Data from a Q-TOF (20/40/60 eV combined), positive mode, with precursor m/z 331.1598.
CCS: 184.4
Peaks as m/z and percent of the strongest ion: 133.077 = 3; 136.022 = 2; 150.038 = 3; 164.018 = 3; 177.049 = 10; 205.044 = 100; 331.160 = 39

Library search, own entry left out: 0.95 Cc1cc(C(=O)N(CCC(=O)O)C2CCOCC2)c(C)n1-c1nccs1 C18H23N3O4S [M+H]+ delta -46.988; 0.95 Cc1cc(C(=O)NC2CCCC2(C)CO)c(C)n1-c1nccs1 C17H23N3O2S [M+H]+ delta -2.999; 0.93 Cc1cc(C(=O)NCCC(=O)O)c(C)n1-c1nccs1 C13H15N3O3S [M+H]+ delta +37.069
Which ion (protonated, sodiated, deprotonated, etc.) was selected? [M+H]+
What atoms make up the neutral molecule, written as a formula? C17H22N4OS
State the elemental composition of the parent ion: C17H23N4OS+
What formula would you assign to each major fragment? 205.044 C10H9N2OS+, 177.049 C9H9N2S+
Which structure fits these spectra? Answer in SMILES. Cc1cc(C(=O)NC2CC23CCNCC3)c(C)n1-c1nccs1
